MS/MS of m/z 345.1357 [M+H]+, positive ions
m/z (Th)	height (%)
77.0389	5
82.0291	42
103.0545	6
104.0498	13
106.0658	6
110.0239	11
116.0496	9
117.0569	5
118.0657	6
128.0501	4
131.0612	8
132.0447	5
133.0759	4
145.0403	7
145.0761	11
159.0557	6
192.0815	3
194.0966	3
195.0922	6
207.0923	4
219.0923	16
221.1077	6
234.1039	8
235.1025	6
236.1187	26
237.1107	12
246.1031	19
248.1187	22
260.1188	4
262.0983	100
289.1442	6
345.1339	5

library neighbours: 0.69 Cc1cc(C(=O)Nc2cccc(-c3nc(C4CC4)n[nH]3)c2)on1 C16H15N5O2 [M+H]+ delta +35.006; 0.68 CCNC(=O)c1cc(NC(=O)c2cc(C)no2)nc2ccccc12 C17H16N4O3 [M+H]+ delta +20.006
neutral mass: 344.1273
candidate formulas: C20H16N4O2 (+3.2 ppm), C11H26Cl2N6S (-9.4 ppm), C14H21FN4O3S (-9.9 ppm); 71 CHNOPSFCl formulas within 10 ppm
formula: C20H16N4O2
precursor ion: C20H17N4O2+
fragments: 262.0983 C16H12N3O+; 246.1031 C16H12N3+; 236.1187 C15H14N3+; 219.0923 C15H11N2+; 82.0291 C4H4NO+
smiles: c1cccc(-c2cc(NC(=O)c3cc(C)no3)n(-c3ccccc3)n2)c1
name: N-(1,3-diphenyl-1H-pyrazol-5-yl)-3-methyl-1,2-oxazole-5-carboxamide
instrument: Bruker timsTOF Pro 2
collision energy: 40 eV
ccs: 187.1
